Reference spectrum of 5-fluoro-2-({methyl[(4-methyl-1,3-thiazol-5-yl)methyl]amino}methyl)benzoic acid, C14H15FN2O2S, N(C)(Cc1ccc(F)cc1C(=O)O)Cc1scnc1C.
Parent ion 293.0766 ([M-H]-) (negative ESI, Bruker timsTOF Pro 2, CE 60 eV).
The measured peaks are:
109.0450	100
95.0301	44
90.0339	10
89.0388	18
70.9959	17
Ion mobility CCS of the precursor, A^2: 179.7
